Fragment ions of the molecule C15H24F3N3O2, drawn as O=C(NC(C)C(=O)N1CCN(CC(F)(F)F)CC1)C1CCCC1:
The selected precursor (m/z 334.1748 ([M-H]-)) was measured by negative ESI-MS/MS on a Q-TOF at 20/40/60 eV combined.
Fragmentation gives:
Peak | Product m/z | INTENSITY | ion
--- | --- | --- | ---
1 | 81.045 | 39 | C4H5N2-
2 | 109.040 | 47 | C5H5N2O-
3 | 113.031 | 20 | 
4 | 166.087 | 166 | C9H12NO2-
5 | 178.098 | 76 | C9H12N3O-
6 | 183.072 | 29 | C9H9F2N2-
7 | 205.099 | 47 | C11H13N2O2-
8 | 225.106 | 22 | 
9 | 257.098 | 23 | C11H13F2N3O2-
10 | 294.164 | 22 | C15H21FN3O2-
11 | 314.169 | 623 | C15H22F2N3O2-
12 | 334.174 | 999 | C15H23F3N3O2-
CCS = 177.5
